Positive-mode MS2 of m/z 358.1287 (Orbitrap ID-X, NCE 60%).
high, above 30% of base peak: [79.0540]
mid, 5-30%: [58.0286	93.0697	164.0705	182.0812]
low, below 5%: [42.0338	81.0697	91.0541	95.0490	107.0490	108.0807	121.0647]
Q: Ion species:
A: [M+H]+
Q: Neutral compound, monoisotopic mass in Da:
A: 357.1212
Q: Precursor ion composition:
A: C19H20NO6+
Q: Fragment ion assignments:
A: 164.0705 C9H10NO2+; 79.0540 C6H7+; 58.0286 C2H4NO+
Q: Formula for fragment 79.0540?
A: C6H7+
Q: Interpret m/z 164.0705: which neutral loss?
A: C10H10O4
Q: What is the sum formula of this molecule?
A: C19H19NO6
Q: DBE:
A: 11
Q: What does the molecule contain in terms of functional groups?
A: ester; imide; ketone; methoxy; benzene ring
Q: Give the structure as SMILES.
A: COc1ccc(C(=O)COC(=O)CN2C(=O)C3CC=CCC3C2=O)cc1
